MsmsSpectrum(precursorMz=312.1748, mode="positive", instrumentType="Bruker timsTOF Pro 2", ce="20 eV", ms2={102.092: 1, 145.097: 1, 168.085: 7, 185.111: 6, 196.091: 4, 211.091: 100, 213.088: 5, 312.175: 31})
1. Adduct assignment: [M+H]+
2. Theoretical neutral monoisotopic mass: 311.1667
3. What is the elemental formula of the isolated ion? C15H26N3O2S+
4. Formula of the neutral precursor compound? C15H25N3O2S
5. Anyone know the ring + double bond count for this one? 5
6. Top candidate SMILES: s1cc(C(C)(C)C)nc1CCNC(=O)NCC1CCOC1
